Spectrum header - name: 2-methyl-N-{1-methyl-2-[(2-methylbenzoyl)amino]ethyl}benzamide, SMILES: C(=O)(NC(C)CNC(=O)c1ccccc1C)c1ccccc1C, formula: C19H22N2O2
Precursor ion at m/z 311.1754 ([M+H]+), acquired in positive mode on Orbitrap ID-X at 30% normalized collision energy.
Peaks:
large (over 30%) at m/z 119.0488.
medium (5 to 30%) at m/z 175.1229; 176.1069.
small (up to 5%) at m/z 58.0648.
